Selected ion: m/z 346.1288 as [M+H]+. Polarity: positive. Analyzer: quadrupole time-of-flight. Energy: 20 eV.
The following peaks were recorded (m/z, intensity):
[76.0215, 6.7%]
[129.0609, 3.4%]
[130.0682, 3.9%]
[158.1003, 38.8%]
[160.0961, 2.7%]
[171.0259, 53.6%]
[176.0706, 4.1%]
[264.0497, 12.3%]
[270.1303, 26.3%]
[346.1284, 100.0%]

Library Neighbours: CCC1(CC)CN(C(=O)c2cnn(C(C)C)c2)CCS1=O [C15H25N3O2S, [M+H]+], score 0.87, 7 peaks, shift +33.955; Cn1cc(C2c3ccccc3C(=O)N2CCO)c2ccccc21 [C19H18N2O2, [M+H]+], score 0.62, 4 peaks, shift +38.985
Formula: C16H21F2NO3S
Rdbe: 6
Groups: amide, benzene ring
Smiles: C(C)C1(CC)CN(C(=O)c2ccc(OC(F)F)cc2)CCS1=O
